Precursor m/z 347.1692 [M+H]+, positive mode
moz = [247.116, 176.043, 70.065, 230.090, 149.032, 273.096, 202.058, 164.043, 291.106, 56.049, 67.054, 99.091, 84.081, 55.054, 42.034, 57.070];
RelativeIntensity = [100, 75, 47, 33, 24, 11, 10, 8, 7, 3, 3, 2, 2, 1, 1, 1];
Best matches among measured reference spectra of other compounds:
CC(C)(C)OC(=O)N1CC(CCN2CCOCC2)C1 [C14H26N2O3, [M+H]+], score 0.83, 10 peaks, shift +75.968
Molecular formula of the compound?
C15H21F3N4O2
Fragmentation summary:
247.116 C10H14F3N4+; 230.090 C10H11F3N3+; 176.043 C6H5F3N3+; 149.032 C5H4F3N2+; 70.065 C4H8N+
Anyone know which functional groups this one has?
carbamate; piperidine; pyrimidine; trifluoromethyl
Give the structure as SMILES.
C1CN(c2cc(C(F)(F)F)ncn2)CCC1NC(=O)OC(C)(C)C
MS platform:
Orbitrap ID-X
Which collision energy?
NCE 60
